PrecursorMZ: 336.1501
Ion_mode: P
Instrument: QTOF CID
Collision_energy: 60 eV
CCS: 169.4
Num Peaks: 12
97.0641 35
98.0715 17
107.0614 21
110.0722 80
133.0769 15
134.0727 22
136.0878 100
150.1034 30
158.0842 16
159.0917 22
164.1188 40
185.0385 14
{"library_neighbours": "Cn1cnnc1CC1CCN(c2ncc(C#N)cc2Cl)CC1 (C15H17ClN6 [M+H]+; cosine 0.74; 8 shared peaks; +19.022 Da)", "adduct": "[M+H]+", "formula": "C15H21N5O2S", "fragments": "164.1188 C9H14N3+, 159.0917 C10H11N2+, 150.1034 C8H12N3+, 136.0878 C7H10N3+, 134.0727 C7H8N3+, 110.0722 C5H8N3+, 107.0614 C6H7N2+, 98.0715 C4H8N3+", "rdbe": "8", "name": "5-methanesulfonyl-2-{4-[(4-methyl-4H-1,2,4-triazol-3-yl)methyl]piperidin-1-yl}pyridine", "smiles": "S(C)(=O)(=O)c1ccc(N2CCC(Cc3nncn3C)CC2)nc1"}
